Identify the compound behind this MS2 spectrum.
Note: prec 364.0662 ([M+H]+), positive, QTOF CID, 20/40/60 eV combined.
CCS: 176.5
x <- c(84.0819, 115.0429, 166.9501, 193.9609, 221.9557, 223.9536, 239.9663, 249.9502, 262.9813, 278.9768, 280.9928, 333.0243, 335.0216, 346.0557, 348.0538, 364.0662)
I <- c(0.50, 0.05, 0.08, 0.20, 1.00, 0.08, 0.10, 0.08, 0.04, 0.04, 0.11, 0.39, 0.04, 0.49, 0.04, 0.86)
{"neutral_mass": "363.0582", "fragments": "346.0557 C16H17BrN3O+, 221.9557 C9H5BrNO+, 84.0819 C5H10N+", "neutral_losses": "H2O (water) to 346.0557", "formula": "C16H18BrN3O2", "rdbe": "9", "name": "6-bromo-2-[3-(methylamino)piperidine-1-carbonyl]-1,4-dihydroquinolin-4-one", "smiles": "CNC1CCCN(C(=O)c2cc(=O)c3cc(Br)ccc3[nH]2)C1"}
